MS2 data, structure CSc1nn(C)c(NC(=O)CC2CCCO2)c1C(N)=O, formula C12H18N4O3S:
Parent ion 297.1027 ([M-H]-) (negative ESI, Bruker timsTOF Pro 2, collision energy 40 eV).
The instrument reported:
79.0305 8 | 79.0361 3 | 121.0513 100 | 127.0213 7 | 139.0616 80 | 154.0070 4 | 163.0480 3 | 170.0273 3 |
177.0451 4 | 181.9874 3 | 185.0505 5 | 203.0935 7 | 233.1047 3 | 237.0575 4 | 251.1158 3 | 263.0616 4
Ion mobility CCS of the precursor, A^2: 174.0
